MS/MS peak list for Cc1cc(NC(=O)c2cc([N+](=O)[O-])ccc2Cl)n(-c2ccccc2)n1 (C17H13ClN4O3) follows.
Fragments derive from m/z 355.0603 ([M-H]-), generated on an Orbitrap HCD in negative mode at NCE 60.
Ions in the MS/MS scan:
big peaks (above 30% of base peak): [273.0535]
mid-size peaks (5-30%): [155.9850; 171.0194; 212.0458; 232.0636; 245.0586; 273.0896; 274.0610]
